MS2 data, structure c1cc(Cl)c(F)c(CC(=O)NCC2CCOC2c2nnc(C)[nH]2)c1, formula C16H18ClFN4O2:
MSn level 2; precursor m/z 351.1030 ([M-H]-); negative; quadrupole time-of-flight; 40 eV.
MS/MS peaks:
181.1094 100,
122.0731 5,
96.0564 5,
151.0991 5,
166.0063 3,
182.1068 2
